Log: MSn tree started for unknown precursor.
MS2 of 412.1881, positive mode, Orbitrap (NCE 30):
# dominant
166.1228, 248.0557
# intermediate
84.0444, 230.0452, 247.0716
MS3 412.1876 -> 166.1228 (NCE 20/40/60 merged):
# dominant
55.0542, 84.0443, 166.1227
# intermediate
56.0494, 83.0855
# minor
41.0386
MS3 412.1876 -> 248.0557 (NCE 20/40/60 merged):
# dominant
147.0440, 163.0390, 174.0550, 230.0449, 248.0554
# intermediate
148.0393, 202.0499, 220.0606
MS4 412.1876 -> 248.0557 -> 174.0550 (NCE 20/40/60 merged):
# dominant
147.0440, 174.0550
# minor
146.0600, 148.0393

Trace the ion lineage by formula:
C22H26N3O5+ -(C12H10N2O4)-> C10H16NO+
{"adduct": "[M+H]+", "formula": "C22H25N3O5", "smiles": "O=C(NC1CC(=O)N(C2CCCCC2)C1)c1ncoc1-c1ccc2c(c1)OCCO2"}
